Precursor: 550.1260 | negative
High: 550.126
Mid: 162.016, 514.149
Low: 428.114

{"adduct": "[M+Cl]-", "candidate_formulas": "C18H27F2N3O12 (+0.6 ppm), C23H32ClFN3O3PS (-1.7 ppm), C24H29Cl2F6N (-3.0 ppm), C27H25ClF3N3O2 (-4.2 ppm); 206 CHNOPSFCl formulas within 5 ppm", "formula": "C27H25ClF3N3O2", "fragments": "514.149 C27H24ClF3N3O2-", "class": "Phenylpropanoids and polyketides / Stilbenes", "smiles": "CC(NC(=O)C(C)(C)Oc1ccc(C(F)(F)F)cn1)C(Cc1ccc(Cl)cc1)c1cccc(C#N)c1", "instrument": "Orbitrap ID-X", "collision_energy": "NCE 15"}
